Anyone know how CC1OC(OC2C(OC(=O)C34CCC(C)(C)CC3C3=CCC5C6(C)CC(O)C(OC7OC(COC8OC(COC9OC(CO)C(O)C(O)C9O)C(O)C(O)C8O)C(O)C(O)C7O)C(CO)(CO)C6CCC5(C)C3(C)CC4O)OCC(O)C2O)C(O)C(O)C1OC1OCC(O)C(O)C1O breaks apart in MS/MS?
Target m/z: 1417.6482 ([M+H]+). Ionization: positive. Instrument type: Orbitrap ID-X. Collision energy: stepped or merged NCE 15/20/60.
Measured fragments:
85.028:45 C4H5O2+;
105.070:29;
119.085:34;
295.103:28 C11H19O9+;
309.119:34 C12H21O9+;
485.326:95;
503.337:78;
521.348:100
